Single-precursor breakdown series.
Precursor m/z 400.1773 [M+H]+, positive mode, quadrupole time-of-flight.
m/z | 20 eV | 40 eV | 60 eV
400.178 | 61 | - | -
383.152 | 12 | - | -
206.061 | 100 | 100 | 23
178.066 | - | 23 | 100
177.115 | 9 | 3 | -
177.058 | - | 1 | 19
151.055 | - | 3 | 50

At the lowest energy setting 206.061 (C14H8NO+) is the base peak; at the highest, 178.066 (C13H8N+) is.
Fragments	383.152 C23H19N4O2+; 206.061 C14H8NO+; 178.066 C13H8N+; 177.058 C13H7N+; 151.055 C12H7+
Formula	C23H21N5O2
Smiles	c1(C(=O)N2CCCC(c3n[nH]cc3C(N)=O)C2)ccccc1-c1ccccc1C#N
